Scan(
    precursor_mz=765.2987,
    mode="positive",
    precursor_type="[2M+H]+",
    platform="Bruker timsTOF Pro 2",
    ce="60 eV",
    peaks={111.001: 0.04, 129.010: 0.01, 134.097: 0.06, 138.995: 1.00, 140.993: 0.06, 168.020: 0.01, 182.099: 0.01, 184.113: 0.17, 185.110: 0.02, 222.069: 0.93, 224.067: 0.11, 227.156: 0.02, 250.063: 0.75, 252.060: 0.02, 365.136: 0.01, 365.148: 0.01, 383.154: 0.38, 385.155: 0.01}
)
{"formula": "C22H23ClN2O2", "smiles": "O=C(Nc1ccc2c(c1)CCC2)C1CCN(C(=O)c2ccc(Cl)cc2)CC1", "name": "1-(4-chlorobenzoyl)-N-(2,3-dihydro-1H-inden-5-yl)piperidine-4-carboxamide"}
